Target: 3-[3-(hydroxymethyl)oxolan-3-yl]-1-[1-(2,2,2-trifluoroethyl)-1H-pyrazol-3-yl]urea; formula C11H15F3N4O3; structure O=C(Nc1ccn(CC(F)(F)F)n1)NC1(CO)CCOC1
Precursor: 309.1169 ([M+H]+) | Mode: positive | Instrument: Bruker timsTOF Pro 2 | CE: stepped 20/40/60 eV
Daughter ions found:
 Peak m/z intensity
 309.1174       100
 291.1076        15
 209.0654        10
 192.0389        52
 191.0545         2
 172.0325        10
 166.0595        33
 146.0532         5
 122.0357        16
 118.0872        37
 101.0607         9
 100.0766         5
  96.0566         4
  83.0502        11
  82.0663         2
  71.0504         2
CCS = 161.2
